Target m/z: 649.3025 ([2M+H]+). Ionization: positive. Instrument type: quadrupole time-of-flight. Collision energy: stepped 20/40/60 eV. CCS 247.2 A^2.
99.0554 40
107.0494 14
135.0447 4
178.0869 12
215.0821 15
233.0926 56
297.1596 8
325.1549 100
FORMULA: C19H20N2O3
PRECURSOR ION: C38H41N4O6+
FRAGMENTS: 325.1549 C19H21N2O3+, 297.1596 C18H21N2O2+, 233.0926 C12H13N2O3+, 215.0821 C12H11N2O2+, 178.0869 C10H12NO2+, 135.0447 C8H7O2+, 107.0494 C7H7O+, 99.0554 C4H7N2O+
SMILES: Cc1ccccc1C1C(=O)NCCN1C(=O)Cc1cccc(O)c1
